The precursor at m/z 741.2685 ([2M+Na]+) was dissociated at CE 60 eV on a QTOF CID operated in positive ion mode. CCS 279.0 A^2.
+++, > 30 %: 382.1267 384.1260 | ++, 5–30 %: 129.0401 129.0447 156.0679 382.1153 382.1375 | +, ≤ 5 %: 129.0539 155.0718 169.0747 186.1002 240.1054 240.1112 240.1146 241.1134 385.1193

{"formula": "C19H22ClN3O2", "fragments": "240.1146 C13H19ClNO+; 129.0447 C8H5N2+", "smiles": "O=C(C(C)Oc1cc(C)ccc1Cl)N1CCN(c2ccccn2)CC1"}
